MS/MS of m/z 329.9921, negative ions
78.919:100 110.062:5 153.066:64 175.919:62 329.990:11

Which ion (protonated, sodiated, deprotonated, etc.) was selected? [M-H]-. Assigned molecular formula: C11H14BrN3O2S. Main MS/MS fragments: 175.919 C4H3BrNS-; 153.066 C7H9N2O2-; 110.062 C6H8NO-; 78.919 Br-. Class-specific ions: 78.919 = bromide. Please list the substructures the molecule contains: amide; urea; thiophene; aryl bromide. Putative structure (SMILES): N(C(=O)NC1CC(CC(N)=O)C1)c1cscc1Br. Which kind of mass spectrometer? Bruker timsTOF Pro 2. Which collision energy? 20/40/60 eV combined. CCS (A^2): 167.1.
